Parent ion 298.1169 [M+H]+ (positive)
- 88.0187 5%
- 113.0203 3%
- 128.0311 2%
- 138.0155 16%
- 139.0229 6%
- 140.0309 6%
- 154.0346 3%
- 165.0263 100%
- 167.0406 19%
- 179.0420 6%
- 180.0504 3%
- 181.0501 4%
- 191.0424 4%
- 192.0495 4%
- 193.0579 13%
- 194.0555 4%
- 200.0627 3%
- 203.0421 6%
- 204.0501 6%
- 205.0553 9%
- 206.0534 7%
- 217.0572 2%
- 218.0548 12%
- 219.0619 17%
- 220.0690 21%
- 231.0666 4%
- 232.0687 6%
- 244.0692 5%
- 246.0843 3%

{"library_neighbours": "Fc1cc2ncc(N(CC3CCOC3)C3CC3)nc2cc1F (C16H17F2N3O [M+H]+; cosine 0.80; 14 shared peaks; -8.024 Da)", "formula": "C14H14F3N3O", "rdbe": "8", "smiles": "OCC1(F)CCCN(c2cnc3cc(F)c(F)cc3n2)C1", "name": "[1-(6,7-difluoroquinoxalin-2-yl)-3-fluoropiperidin-3-yl]methanol", "instrument": "Bruker timsTOF Pro 2", "collision_energy": "60 eV", "ccs": "159.8"}
